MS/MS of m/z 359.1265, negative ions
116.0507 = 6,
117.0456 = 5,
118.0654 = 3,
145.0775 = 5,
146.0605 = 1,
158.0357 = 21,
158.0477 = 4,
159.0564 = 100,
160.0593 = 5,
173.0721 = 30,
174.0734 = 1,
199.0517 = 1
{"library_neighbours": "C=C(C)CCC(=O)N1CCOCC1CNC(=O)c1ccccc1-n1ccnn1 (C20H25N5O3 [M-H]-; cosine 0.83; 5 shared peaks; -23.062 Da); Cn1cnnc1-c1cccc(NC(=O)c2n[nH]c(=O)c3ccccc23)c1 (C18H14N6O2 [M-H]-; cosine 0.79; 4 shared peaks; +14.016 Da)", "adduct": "[M-H]-", "neutral_mass": "360.1335", "formula": "C19H16N6O2", "precursor_ion": "C19H15N6O2-", "fragments": "173.0721 C10H9N2O-, 159.0564 C9H7N2O-, 145.0775 C9H9N2-, 117.0456 C7H5N2-, 116.0507 C8H6N-", "smiles": "Cc1cccc2c(=O)n(CC(=O)Nc3ccc(-n4cncn4)cc3)cnc12", "instrument": "Bruker timsTOF Pro 2", "collision_energy": "40 eV", "ccs": "193.2"}
